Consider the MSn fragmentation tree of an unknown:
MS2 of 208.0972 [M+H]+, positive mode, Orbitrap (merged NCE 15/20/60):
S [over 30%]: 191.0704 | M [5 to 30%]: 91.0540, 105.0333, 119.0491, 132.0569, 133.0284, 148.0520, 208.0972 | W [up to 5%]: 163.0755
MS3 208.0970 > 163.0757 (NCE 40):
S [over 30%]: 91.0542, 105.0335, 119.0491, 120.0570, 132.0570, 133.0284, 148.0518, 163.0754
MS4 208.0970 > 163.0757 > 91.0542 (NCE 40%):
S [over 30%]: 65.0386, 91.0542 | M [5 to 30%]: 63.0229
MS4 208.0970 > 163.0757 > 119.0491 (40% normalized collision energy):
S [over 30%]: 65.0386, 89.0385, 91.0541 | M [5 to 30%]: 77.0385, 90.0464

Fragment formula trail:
C11H14NO3+ -(CH3NO)-> C10H11O2+ -(C3H4O2)-> C7H7+
C11H14NO3+ -(CH3NO)-> C10H11O2+ -(C2H4O)-> C8H7O+
Formula: C11H13NO3
Smiles: COc1ccc(C=CC(N)=O)cc1OC
Name: 3,4-Dimethoxycinnamamide
